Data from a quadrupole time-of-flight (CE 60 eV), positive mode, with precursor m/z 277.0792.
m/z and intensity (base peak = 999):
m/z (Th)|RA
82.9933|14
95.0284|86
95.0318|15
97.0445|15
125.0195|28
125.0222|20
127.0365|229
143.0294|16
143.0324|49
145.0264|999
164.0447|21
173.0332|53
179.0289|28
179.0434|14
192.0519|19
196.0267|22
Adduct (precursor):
[M+H]+
Mass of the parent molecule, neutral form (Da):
276.0722
Molecular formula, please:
C11H11F3N2O3
Elemental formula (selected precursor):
C11H12F3N2O3+
Q: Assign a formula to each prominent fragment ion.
145.0264 C7H4F3+
Write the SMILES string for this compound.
CNC(=O)NC(=O)COc1cccc(C(F)(F)F)c1
